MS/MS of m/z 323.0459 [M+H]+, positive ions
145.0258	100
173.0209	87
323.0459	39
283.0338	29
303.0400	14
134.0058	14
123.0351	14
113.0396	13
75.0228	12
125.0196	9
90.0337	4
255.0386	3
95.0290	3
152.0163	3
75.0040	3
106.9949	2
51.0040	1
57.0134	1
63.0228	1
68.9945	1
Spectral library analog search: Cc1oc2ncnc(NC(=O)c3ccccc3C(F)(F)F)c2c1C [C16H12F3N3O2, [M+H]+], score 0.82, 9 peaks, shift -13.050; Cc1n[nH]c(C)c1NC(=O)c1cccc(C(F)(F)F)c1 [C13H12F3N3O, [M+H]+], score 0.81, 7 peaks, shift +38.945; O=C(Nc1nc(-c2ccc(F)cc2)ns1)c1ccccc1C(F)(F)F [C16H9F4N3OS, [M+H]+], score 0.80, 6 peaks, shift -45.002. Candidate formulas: C15H9F3N2OS (-0.5 ppm), C9H9ClF2N6O3 (-2.0 ppm), C12H16ClO6P (+4.1 ppm); 55 CHNOPSFCl formulas within 5 ppm. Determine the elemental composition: C15H9F3N2OS. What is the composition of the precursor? C15H10F3N2OS+. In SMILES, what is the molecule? O=C(Nc1nc2ccccc2s1)c1ccccc1C(F)(F)F. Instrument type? Orbitrap ID-X, MSn scans merged into one pseudo-MS2. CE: stepped or merged NCE 20/30/40/60.
